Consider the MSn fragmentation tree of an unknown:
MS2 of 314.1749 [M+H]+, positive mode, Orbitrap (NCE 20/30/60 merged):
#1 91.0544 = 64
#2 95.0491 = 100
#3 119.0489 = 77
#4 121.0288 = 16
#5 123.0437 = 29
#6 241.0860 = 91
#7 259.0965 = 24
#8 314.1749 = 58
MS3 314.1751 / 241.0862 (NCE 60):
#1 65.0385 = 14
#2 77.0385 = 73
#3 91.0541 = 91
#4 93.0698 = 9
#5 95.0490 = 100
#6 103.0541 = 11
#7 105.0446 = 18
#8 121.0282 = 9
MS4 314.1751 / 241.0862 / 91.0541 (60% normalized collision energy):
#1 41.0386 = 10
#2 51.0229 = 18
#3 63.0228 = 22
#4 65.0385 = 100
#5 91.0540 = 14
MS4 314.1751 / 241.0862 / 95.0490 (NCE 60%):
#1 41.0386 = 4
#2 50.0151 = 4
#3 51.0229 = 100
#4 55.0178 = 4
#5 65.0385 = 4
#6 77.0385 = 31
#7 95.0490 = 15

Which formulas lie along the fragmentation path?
C19H24NO3+, minus C4H11N gives C15H13O3+, minus C8H6O3 gives C7H7+
C19H24NO3+, minus C4H11N gives C15H13O3+, minus C9H6O2 gives C6H7O+
Q: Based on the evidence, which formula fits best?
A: C19H23NO3
Q: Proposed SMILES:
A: C(COc1ccccc1C(=O)N(CC)CC)Oc1ccccc1
